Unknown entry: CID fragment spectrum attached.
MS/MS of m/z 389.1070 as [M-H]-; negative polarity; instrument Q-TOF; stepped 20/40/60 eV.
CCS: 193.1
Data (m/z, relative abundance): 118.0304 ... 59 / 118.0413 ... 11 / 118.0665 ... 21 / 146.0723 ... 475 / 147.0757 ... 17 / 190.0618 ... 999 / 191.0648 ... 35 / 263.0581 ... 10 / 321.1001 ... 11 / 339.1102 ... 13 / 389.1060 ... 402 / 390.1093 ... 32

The [M-H]- assignment implies a neutral mass of 389.1070 + 1.0073 = 390.1143 Da.
Elemental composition C18H16F2N4O4 (+0.8 ppm, RDBE 12), picked from 154 formulas within 10 ppm.
Top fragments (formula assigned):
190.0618 C9H8N3O2-, loss of C9H7F2NO2
146.0723 C8H8N3-, loss of C10H7F2NO4
118.0304 C7H4NO-, loss of C11H11F2N3O3
Substructures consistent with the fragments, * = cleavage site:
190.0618 *OC(=O)c1ccc2c(c1)nnn2CC
146.0723 *c1ccc2c(c1)nnn2CC
118.0304 *C(=O)Nc1ccccc1*
Verdict: CCn1nnc2cc(C(=O)OCC(=O)Nc3ccccc3OC(F)F)ccc21 (formula C18H16F2N4O4).
